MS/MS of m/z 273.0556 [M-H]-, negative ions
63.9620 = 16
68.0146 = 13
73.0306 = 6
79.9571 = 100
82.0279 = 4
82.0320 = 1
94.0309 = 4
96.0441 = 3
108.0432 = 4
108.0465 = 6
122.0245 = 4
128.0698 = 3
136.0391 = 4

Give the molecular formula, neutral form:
C10H14N2O5S
PRECURSOR_FORMULA:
C10H13N2O5S-
Which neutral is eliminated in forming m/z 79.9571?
C10H13N2O2
Structural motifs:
carboxylic acid, sulfonamide
What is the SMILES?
OC(=O)C(C)N(C1CC1)S(=O)(=O)Cc1ccon1
Compound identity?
2-[N-cyclopropyl(1,2-oxazol-3-yl)methanesulfonamido]propanoic acid
Instrument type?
Bruker timsTOF Pro 2
Collision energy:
60 eV
CCS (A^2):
154.9
